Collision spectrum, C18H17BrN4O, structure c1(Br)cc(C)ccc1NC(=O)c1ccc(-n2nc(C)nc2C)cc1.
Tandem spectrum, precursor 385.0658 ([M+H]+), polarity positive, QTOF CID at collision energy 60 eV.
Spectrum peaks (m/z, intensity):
92.0501	21
98.0718	49
104.0499	52
105.0577	43
131.0610	150
172.0877	216
173.0955	999
305.1406	27
Collision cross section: 195.3
